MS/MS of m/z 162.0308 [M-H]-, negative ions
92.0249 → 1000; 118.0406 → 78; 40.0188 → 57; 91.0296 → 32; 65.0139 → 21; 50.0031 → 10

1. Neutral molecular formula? C7H5N3O2
2. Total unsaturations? 7
3. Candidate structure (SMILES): c1(C(=O)O)cnc2nccn2c1
4. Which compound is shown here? IMIDAZO[1,2-A]PYRIMIDINE-6-CARBOXYLIC ACID
5. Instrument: Orbitrap ID-X
6. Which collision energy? NCE 60%
